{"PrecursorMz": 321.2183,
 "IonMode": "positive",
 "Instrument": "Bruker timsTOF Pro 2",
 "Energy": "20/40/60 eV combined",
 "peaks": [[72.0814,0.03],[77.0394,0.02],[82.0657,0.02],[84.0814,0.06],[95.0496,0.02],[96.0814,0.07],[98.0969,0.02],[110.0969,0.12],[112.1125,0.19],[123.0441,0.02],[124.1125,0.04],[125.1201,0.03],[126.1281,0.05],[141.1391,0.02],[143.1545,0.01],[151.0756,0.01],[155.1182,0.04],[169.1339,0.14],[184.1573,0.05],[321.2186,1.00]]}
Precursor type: [M+H]+
Q: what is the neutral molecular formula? C18H28N2O3
Inferred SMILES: CCOc1ccccc1OCC(=O)NCC1CCCN(CC)C1
